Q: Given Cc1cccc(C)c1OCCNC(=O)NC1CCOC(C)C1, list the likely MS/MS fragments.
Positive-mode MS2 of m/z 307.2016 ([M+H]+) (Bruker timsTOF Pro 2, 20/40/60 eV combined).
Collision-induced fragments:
masses: [79.055, 81.071, 87.056, 99.081, 105.071, 113.072, 116.108, 166.123, 185.129, 209.130, 307.202]
heights: [2, 9, 15, 7, 3, 2, 25, 100, 31, 4, 14]
ann: ["C6H7+", "C6H9+", "C3H7N2O+", "C6H11O+", "C8H9+", "C5H9N2O+", "C6H14NO+", "C10H16NO+", "C9H17N2O2+", "C11H17N2O2+", "C17H27N2O3+"]
Collision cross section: 177.3
